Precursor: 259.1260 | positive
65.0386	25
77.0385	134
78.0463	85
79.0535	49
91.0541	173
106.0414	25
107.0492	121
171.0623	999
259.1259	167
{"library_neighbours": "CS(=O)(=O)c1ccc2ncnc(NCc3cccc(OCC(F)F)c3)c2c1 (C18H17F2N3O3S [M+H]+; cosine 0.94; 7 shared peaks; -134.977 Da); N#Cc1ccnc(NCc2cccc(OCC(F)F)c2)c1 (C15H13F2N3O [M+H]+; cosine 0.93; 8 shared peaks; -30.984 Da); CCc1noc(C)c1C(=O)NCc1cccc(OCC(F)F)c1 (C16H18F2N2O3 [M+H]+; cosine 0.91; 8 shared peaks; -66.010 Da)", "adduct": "[M+H]+", "formula": "C12H16F2N2O2", "smiles": "CCNC(=O)NCc1cccc(OCC(F)F)c1", "name": "1-{[3-(2,2-difluoroethoxy)phenyl]methyl}-3-ethylurea", "instrument": "Bruker timsTOF Pro 2", "collision_energy": "20/40/60 eV combined", "ccs": "157.0"}
